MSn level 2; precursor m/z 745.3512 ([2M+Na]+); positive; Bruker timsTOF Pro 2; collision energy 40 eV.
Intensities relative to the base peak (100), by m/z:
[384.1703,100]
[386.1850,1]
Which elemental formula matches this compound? C19H24FN3O3.
